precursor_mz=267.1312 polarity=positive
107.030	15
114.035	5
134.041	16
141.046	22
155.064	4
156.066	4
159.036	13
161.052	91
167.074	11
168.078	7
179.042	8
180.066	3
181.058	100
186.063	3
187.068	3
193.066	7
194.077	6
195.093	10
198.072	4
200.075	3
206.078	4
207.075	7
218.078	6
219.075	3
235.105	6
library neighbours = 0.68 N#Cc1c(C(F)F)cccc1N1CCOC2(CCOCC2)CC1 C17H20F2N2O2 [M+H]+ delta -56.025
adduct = [M+H]+
candidate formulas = C16H20ClF (+0.6 ppm), C14H16F2N2O (+3.2 ppm), C7H19N6O3P (-6.4 ppm), C11H23ClN2OS (+7.4 ppm); 18 CHNOPSFCl formulas within 10 ppm
formula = C14H16F2N2O
smiles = C1CN(c2cccc(C(F)F)c2C#N)CCC1OC
instrument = Bruker timsTOF Pro 2
collision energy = 40 eV
ccs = 157.1
